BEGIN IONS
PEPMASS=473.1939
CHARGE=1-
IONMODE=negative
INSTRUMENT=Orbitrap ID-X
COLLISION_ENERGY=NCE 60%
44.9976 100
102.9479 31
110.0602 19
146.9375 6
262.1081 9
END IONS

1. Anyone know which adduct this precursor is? [M+HCOO]-
2. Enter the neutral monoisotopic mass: 428.1961
3. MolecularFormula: C24H24N6O2
4. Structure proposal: Cc1ccc(CNC(=O)CCc2nnc3c4cc(-c5ccc(C)c(C)c5)nn4ccn23)o1
